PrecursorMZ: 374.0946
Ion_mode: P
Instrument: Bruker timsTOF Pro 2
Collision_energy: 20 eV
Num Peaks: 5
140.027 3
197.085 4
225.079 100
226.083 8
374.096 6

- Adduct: [M+H]+
- Formula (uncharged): C15H20ClN3O4S
- Please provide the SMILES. CC(NS(C)(=O)=O)C(=O)N(C)C1CCN(c2ccccc2Cl)C1=O
